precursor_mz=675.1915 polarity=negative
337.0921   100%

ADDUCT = [2M-H]-
FORMULA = C15H13F3N4O2
PRECURSOR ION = C30H25F6N8O4-
FRAGMENTS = 337.0921 C15H12F3N4O2-
INSTRUMENT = Bruker timsTOF Pro 2
COLLISION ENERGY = 20 eV
CCS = 271.5
